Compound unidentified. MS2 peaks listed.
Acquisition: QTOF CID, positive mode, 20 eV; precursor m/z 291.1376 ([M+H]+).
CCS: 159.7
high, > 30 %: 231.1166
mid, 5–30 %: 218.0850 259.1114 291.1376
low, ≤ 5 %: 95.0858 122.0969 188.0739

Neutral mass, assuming [M+H]+: 291.1376 - 1.0073 = 290.1303 Da.
Formula: C12H22N2O4S, +1.0 ppm, RDBE 3 (one of 29 candidates at 10 ppm).
Can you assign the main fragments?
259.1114 C11H19N2O3S+, loss of methanol (CH4O)
231.1166 C10H19N2O2S+, loss of C2H4O2
218.0850 C9H16NO3S+, loss of C3H7NO
188.0739 C8H14NO2S+, loss of C4H9NO2
Interpreted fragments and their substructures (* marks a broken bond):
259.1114 *C(=O)C12CCCCC1CN(S(=O)(=O)N(C)C)C2
231.1166 *C12CCCCC1CN(S(=O)(=O)N(C)C)C2
218.0850 *C(=O)C12CCCCC1CN(S(*)(=O)=O)C2
188.0739 *C12CCCCC1CN(S(*)(=O)=O)C2
The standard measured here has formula C12H22N2O4S and structure COC(=O)C12CCCCC1CN(S(=O)(=O)N(C)C)C2.
